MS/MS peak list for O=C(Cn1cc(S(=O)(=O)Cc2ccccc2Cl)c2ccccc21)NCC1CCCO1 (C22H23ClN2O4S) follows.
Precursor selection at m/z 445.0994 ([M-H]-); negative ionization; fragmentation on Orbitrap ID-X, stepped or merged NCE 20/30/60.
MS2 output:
mass=192.0114;height=100(C9H6NO2S-) mass=445.0986;height=62(C22H22ClN2O4S-) mass=125.0156;height=58(C7H6Cl-) mass=144.0447;height=48 mass=318.0349;height=47(C16H13ClNO2S-) mass=282.0582;height=44 mass=218.0963;height=32 mass=128.0498;height=30(C9H6N-)
